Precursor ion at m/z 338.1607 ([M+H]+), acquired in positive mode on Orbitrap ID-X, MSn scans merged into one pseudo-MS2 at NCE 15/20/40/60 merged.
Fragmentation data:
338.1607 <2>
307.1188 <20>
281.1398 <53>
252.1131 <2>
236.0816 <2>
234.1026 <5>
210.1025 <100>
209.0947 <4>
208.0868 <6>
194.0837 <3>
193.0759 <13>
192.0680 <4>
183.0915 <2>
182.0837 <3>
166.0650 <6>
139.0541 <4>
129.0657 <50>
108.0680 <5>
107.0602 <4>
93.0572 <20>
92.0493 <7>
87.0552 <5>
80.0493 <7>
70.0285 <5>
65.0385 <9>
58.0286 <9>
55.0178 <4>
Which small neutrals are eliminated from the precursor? CH5N (methylamine) to 307.1188. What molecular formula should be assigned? C18H19N5O2. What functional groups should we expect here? amide; urea; benzene ring; pyrazole. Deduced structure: CNC(=O)NCCC(=O)Nc1ccc(-n2ncc3ccccc32)cc1.
